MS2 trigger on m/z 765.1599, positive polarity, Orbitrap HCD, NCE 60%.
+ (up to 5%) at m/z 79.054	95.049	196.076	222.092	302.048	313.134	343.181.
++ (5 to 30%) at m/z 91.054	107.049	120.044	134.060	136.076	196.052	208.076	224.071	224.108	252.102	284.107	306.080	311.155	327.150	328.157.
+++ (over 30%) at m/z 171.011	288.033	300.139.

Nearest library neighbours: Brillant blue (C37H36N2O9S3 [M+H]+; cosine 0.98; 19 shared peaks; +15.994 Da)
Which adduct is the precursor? [M]+
What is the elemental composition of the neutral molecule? C37H37N2O10S3+
Structurally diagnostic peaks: 91.054 = benzyl/tropylium
Compound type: Phenylmethylamines
Proposed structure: CCN(Cc1cccc(S(=O)(=O)O)c1)c1ccc(C(=C2C=CC(=[N+](CC)Cc3cccc(S(=O)(=O)O)c3)C=C2)c2ccc(O)cc2S(=O)(=O)O)cc1
